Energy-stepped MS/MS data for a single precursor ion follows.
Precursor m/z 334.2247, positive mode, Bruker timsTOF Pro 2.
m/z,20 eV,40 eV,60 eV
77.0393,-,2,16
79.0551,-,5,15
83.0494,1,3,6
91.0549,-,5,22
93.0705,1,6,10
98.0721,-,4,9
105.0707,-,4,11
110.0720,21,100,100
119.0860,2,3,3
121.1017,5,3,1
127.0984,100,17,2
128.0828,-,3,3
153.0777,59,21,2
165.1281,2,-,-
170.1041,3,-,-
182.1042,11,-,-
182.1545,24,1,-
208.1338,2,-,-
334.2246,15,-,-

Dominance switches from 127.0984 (C5H11N4+) to 110.0720 (C5H8N3+) across the collision energy range.
1. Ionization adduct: [M+H]+
2. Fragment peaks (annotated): 182.1545 C11H20NO+; 182.1042 C7H12N5O+; 153.0777 C6H9N4O+; 127.0984 C5H11N4+; 110.0720 C5H8N3+; 105.0707 C8H9+; 91.0549 C7H7+; 79.0551 C6H7+
3. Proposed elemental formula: C17H27N5O2
4. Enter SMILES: CCc1nc(CNC(=O)N2CC3(CCC3)C2C2CCOCC2)n[nH]1
5. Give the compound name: N-[(5-ethyl-1H-1,2,4-triazol-3-yl)methyl]-1-(oxan-4-yl)-2-azaspiro[3.3]heptane-2-carboxamide
